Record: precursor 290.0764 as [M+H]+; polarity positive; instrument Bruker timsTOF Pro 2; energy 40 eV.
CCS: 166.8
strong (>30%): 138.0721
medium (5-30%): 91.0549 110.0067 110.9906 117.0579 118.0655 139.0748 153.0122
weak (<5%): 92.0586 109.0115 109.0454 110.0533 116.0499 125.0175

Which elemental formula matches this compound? C14H12FN3OS. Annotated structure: Cc1cccc(F)c1NCc1nnc(-c2cccs2)o1. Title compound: 2-fluoro-6-methyl-N-{[5-(thiophen-2-yl)-1,3,4-oxadiazol-2-yl]methyl}aniline.
